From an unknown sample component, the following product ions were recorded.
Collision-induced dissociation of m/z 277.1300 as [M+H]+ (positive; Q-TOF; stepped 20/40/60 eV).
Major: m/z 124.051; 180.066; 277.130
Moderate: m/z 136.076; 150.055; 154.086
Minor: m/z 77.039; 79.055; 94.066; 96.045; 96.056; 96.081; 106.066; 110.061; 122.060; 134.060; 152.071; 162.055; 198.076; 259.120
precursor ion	C13H17N4O3+
formula	C13H16N4O3
rdbe	8
smiles	Cn1nccc1NC(=O)c1coc(C2CCOCC2)n1
